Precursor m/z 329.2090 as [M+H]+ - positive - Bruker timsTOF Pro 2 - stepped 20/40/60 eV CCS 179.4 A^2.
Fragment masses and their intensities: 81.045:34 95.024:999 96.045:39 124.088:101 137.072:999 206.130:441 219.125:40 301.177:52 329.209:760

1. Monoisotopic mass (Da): 328.2012
2. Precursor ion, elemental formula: C17H25N6O+
3. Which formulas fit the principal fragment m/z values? 301.177 C15H21N6O+; 219.125 C11H15N4O+; 206.130 C11H16N3O+; 137.072 C7H9N2O+; 124.088 C6H10N3+; 96.045 C5H6NO+; 95.024 C4H3N2O+; 81.045 C4H5N2+
4. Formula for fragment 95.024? C4H3N2O+
5. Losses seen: C2H4 (ethylene) to 301.177
6. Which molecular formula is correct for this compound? C17H24N6O
7. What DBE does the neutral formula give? 9
8. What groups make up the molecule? amide, tertiary amine, pyrrolidine, pyrazole, pyrimidine
9. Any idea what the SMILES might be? CCCn1cc(C(=O)N2CCC(N(C)Cc3ncccn3)C2)cn1
